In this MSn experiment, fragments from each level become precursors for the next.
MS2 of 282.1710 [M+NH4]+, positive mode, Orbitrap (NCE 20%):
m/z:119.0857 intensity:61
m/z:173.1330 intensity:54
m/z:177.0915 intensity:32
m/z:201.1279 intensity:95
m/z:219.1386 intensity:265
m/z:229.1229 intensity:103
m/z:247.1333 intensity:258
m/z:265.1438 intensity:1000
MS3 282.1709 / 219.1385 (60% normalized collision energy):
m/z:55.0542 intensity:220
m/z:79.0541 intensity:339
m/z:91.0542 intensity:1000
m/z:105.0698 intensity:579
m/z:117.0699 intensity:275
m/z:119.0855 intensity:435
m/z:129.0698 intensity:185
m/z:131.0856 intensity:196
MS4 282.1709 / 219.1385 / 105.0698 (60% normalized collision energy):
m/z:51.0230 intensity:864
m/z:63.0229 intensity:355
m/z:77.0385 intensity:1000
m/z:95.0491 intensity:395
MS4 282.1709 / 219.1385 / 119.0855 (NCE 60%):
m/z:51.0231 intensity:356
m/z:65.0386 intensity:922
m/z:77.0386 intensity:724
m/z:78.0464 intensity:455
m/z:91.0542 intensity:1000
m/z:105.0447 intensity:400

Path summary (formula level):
C15H24NO4+, minus CH5NO2 gives C14H19O2+, minus C6H10O2 gives C8H9+
C15H24NO4+, minus CH5NO2 gives C14H19O2+, minus C5H8O2 gives C9H11+
{"formula": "C15H20O4", "np_class": "Terpenoids / Sesquiterpenoids", "name": "(4R)-3-methylidene-4-[(E)-3-methyl-4-(4-methyl-5-oxooxolan-2-yl)but-2-enyl]oxolan-2-one", "smiles": "C=C1C(=O)OCC1CC=C(C)CC1CC(C)C(=O)O1"}
